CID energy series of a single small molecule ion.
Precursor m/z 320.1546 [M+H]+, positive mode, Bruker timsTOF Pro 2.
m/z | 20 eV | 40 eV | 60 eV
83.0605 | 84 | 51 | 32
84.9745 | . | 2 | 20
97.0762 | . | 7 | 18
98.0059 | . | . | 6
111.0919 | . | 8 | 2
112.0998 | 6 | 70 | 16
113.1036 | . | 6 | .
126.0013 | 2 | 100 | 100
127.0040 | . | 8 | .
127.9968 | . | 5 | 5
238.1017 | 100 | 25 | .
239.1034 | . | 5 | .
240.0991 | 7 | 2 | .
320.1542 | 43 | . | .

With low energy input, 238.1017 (C11H16N3OS+) is the prominent product ion; with high energy input, 126.0013 (C5H4NOS+) is.
1. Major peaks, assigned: 238.1017 C11H16N3OS+; 126.0013 C5H4NOS+; 112.0998 C6H12N2+; 97.0762 C5H9N2+; 83.0605 C4H7N2+
2. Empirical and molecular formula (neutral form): C15H21N5OS
3. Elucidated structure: c1(C(=O)N2CCN(CC)C(c3nccn3C)C2)csnc1C
4. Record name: 1-ethyl-4-(3-methyl-1,2-thiazole-4-carbonyl)-2-(1-methyl-1H-imidazol-2-yl)piperazine
